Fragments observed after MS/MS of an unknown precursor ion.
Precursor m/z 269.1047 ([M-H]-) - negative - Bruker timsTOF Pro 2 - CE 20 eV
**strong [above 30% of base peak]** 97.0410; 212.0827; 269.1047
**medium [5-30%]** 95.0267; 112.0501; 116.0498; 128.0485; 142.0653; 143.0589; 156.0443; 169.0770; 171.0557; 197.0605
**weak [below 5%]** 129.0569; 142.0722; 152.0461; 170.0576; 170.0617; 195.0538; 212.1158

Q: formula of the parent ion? C14H13N4O2-. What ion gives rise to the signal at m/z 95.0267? C4H3N2O-. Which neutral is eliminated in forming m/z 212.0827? C2H3NO. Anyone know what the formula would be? C14H14N4O2. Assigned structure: CNC(=O)Cc1noc(Cc2c[nH]c3ccccc23)n1. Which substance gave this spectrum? 2-{5-[(1H-indol-3-yl)methyl]-1,2,4-oxadiazol-3-yl}-N-methylacetamide.
